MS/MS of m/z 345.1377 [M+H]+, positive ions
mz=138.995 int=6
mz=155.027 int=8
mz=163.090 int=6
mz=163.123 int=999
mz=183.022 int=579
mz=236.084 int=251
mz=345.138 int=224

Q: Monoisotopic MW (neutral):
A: 344.1307
Q: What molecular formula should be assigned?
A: C17H20N4O2S
Q: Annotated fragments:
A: 183.022 C7H7N2O2S+; 163.123 C10H15N2+
Q: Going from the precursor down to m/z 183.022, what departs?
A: C10H14N2
Q: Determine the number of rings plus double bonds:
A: 10
Q: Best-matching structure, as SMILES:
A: Cc1cc(=O)nc(SCC(=O)N2CCN(c3ccccc3)CC2)[nH]1
Q: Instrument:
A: Orbitrap ID-X
Q: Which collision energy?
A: 15% (normalized)
